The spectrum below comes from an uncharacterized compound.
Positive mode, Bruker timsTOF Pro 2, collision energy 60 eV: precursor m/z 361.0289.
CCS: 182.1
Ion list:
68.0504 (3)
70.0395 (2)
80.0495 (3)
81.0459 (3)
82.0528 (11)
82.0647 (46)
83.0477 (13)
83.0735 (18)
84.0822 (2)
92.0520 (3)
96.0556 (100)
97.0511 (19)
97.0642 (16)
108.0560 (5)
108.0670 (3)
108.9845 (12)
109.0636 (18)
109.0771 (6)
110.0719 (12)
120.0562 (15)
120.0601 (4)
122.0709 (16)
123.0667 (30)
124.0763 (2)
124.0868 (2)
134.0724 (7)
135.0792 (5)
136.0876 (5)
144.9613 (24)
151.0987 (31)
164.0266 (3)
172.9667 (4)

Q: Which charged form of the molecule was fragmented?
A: [M+H]+
Q: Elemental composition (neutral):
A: C13H14Cl2N4O2S
Q: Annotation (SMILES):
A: O=S(=O)(c1cc(Cl)cc(Cl)c1)N1CCCC(c2nnc[nH]2)C1
Q: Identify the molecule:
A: 1-(3,5-dichlorobenzenesulfonyl)-3-(4H-1,2,4-triazol-3-yl)piperidine
